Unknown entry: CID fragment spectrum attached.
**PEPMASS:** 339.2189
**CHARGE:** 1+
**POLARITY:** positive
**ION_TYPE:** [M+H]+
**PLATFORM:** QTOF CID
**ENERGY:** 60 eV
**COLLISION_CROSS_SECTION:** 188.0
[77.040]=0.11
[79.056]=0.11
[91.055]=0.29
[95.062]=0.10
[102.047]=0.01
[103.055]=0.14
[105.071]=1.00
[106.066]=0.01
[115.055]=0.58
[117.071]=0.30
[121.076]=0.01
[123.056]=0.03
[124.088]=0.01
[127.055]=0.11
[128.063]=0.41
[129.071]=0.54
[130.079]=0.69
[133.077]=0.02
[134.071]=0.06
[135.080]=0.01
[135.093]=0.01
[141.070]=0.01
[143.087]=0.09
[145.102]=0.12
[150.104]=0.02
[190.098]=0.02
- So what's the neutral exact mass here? 338.2107
- Precursor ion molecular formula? C20H27N4O+
- Which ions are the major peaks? 130.079 C10H10+, 129.071 C10H9+, 128.063 C10H8+, 115.055 C9H7+, 105.071 C8H9+
- Characteristic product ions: 91.055 = benzyl/tropylium, 77.040 = phenyl
- Which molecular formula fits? C20H26N4O
- Molecular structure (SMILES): Cc1ccccc1C1CC(NC2CCC(=O)NC2c2ccnn2C)C1
